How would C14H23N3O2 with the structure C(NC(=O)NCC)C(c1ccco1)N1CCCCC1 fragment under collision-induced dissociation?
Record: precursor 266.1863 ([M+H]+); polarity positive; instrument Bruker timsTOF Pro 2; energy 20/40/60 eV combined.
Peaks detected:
strong (>30%): 110.0611 [C6H8NO+] 181.0981 [C9H13N2O2+]
medium (5-30%): 82.0664 [C5H8N+] 266.1875 [C14H24N3O2+] 83.0504 [C5H7O+]
weak (<5%): 80.0509 [C5H6N+] 92.0505 [C6H6N+] 86.0975 [C5H12N+]
CCS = 161.1
